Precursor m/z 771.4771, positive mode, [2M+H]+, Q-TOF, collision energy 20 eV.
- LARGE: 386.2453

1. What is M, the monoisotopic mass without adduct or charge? 385.2365
2. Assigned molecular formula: C22H31N3O3
3. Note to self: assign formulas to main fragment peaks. 386.2453 C22H32N3O3+
